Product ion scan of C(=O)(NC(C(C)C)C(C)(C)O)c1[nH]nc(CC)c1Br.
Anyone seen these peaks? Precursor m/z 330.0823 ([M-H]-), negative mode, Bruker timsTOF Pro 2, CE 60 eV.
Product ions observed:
- +++ [> 30 %]: 78.9194
- ++ [5–30 %]: 117.9297 / 172.9718
Collision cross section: 173.2
